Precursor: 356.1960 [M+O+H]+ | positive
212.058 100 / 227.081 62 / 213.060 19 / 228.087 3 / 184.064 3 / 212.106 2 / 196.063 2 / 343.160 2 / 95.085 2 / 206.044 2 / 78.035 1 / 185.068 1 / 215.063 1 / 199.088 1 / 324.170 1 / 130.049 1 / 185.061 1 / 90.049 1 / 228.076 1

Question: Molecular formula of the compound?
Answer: C20H25N3O2
Question: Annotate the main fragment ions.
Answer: 227.081 C13H11N2O2+; 212.058 C12H8N2O2+
Question: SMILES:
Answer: O=C1CC(c2nc(Cc3ccccc3)no2)CN1C1CCCCCC1
Question: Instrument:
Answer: Bruker timsTOF Pro 2
Question: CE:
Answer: 40 eV
Question: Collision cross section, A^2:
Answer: 182.4
